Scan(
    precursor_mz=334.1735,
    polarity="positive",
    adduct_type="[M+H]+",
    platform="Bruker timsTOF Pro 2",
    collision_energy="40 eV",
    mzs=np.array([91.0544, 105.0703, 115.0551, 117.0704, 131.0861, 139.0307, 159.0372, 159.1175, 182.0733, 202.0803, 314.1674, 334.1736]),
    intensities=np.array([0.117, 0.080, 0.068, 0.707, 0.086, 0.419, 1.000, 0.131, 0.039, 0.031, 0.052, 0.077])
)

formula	C18H21F2N3O
groups	amide; benzene ring; pyrrolidine; pyrazole
smiles	CC1CC(c2ccccc2)C(C)N1C(=O)c1ccnn1CC(F)F
